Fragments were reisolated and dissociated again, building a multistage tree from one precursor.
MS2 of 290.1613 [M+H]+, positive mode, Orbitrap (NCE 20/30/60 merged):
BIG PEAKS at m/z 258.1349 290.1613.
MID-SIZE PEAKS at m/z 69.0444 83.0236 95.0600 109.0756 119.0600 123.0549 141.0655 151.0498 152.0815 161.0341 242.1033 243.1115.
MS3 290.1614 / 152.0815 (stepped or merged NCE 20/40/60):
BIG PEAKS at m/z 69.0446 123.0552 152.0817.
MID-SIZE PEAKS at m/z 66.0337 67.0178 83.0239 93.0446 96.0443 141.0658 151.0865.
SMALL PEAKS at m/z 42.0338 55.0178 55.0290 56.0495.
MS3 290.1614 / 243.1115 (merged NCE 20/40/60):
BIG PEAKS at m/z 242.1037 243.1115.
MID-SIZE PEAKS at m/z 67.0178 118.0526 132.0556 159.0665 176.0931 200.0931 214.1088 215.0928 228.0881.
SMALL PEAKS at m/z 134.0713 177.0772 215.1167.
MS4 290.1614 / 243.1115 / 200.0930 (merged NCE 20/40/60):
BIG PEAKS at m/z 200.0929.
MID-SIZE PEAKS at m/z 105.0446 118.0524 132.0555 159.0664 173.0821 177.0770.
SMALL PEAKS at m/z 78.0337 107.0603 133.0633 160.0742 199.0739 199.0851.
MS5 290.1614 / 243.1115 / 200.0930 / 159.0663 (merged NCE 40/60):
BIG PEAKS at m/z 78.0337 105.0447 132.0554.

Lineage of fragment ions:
C14H20N5O2+, minus C7H10N2O gives C7H10N3O+
C14H20N5O2+, minus C2H7O gives C12H13N5O+
Formula	C14H19N5O2
Smiles	COc1cc(C)nc(N2CC(OC)(c3ccnn3C)C2)n1
